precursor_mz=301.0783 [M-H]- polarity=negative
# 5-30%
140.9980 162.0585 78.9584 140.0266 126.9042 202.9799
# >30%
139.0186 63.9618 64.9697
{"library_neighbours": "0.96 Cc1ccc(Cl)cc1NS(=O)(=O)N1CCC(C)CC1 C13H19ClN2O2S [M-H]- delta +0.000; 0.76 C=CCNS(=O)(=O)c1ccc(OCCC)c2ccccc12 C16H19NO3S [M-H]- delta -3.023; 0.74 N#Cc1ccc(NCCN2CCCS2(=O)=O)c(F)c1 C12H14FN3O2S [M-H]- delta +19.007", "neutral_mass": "302.0856", "candidate_formulas": "C13H19ClN2O2S (0.0 ppm), C11H12F6N2O (+0.6 ppm), C10H22O6S2 (-0.7 ppm), C10H14N4O7 (-2.2 ppm), C10H17ClF2N2O4 (+3.6 ppm); 26 CHNOPSFCl formulas within 5 ppm", "formula": "C13H19ClN2O2S", "name": "N-(5-chloro-2-methylphenyl)-1-azepanesulfonamide", "smiles": "Cc1ccc(Cl)cc1NS(=O)(=O)N1CCCCCC1", "instrument": "Orbitrap ID-X", "collision_energy": "NCE 60"}
